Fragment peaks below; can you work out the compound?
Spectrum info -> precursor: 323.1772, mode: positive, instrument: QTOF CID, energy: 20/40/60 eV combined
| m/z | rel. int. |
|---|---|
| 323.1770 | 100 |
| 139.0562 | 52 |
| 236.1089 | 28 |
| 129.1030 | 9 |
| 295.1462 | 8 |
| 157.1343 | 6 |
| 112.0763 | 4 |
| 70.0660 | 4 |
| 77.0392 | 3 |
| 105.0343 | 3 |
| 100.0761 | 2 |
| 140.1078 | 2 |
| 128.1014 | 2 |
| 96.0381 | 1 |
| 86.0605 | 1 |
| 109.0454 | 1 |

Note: [M+H]+ assumed; M = 323.1772 - 1.0073 = 322.1699 Da.
Mass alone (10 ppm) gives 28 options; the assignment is C17H23FN2O3, error +2.0 ppm, RDBE 7.
Key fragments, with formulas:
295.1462 C15H20FN2O3+, loss of ethylene (C2H4)
236.1089 C13H15FNO2+, loss of morpholine (C4H9NO)
157.1343 C8H17N2O+, loss of C9H7FO2
139.0562 C8H8FO+, loss of C9H16N2O2
129.1030 C6H13N2O+, loss of C11H11FO2
112.0763 C6H10NO+, loss of C11H14FNO2
70.0660 C4H8N+, loss of C13H16FNO3; pyrrolinium (proline/pyrrolidine immonium)
Explained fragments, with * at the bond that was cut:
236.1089 *C1CCN(C(=O)Cc2ccc(OC)c(F)c2)C1
157.1343 *N1CCC(N2CCOCC2)C1
139.0562 *Cc1ccc(OC)c(F)c1
70.0660 *C1CCN(*)C1
Best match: COc1ccc(CC(=O)N2CCC(N3CCOCC3)C2)cc1F [C17H23FN2O3]
